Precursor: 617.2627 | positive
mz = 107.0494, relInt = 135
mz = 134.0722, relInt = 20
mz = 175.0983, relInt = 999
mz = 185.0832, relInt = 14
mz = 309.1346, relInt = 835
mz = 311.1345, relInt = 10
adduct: [2M+H]+
formula: C17H16N4O2
fragments: 309.1346 C17H17N4O2+; 175.0983 C9H11N4+; 107.0494 C7H7O+
name: 2-(4-hydroxyphenyl)-N-[3-(1-methyl-1H-1,2,4-triazol-3-yl)phenyl]acetamide
smiles: Cn1cnc(-c2cccc(NC(=O)Cc3ccc(O)cc3)c2)n1
instrument: Bruker timsTOF Pro 2
collision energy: 60 eV
ccs: 251.2
